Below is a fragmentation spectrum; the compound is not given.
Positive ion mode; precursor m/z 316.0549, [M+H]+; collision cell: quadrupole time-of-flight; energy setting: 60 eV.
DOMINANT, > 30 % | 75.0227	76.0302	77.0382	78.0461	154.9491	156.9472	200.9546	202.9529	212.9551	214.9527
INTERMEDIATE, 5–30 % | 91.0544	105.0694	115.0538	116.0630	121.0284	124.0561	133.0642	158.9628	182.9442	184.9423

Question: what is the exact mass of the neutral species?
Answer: 315.0470
Question: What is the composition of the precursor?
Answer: C13H19BrNO3+
Question: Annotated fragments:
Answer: 212.9551 C8H6BrO2+; 200.9546 C7H6BrO2+; 154.9491 C6H4Br+
Question: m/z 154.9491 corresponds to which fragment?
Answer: C6H4Br+
Question: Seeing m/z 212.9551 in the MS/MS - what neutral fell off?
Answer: C5H13NO
Question: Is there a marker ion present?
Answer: 91.0544 = benzyl/tropylium, 77.0382 = phenyl
Question: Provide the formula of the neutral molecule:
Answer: C13H18BrNO3
Question: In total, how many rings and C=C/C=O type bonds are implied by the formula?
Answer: 5
Question: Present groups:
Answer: alcohol; secondary amine; benzene ring; aryl bromide
Question: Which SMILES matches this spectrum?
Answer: CC(CO)NCc1cc(Br)c2c(c1)OCCCO2
